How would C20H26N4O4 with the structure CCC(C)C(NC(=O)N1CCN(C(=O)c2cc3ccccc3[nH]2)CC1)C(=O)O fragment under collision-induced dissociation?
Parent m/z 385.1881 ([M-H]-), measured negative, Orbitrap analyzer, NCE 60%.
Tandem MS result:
41.9979 | 100 [CNO-]
66.0342 | 2
80.0498 | 7
82.0654 | 15
113.0599 | 16
116.0496 | 12
156.0653 | 14
173.0708 | 2
228.1124 | 82
